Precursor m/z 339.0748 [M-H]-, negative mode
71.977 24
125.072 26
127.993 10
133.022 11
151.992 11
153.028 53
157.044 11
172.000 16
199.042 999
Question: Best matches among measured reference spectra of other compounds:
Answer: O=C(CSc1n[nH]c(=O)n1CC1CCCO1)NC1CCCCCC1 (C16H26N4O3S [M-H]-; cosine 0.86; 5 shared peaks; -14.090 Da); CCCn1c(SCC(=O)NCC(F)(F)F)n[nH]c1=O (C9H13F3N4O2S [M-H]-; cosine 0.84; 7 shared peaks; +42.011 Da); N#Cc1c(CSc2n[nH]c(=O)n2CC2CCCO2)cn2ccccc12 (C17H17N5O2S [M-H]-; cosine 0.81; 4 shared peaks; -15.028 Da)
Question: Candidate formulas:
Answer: C11H15F3N4O3S (+1.1 ppm), C13H18F2O6S (+8.4 ppm), C15H17ClF4O2 (-9.5 ppm); 98 CHNOPSFCl formulas within 10 ppm
Question: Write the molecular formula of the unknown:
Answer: C11H15F3N4O3S
Question: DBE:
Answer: 5
Question: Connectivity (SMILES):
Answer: C1CCOC1Cn1c(SCC(=O)NCC(F)(F)F)n[nH]c1=O
Question: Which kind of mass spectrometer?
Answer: Bruker timsTOF Pro 2
Question: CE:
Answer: 40 eV
Question: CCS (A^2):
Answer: 173.4
